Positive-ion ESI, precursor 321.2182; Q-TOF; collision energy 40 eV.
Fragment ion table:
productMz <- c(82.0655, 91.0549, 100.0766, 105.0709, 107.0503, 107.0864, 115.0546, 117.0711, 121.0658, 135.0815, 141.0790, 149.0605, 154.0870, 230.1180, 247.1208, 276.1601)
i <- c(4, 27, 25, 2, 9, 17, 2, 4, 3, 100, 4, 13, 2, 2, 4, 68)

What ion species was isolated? [M+H]+
Elemental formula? C18H28N2O3
Proposed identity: 1-[(2R,4R)-2-[(dimethylamino)methyl]-4-hydroxypyrrolidin-1-yl]-3-(2-ethoxyphenyl)propan-1-one
Resolved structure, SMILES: CCOc1ccccc1CCC(=O)N1CC(O)CC1CN(C)C
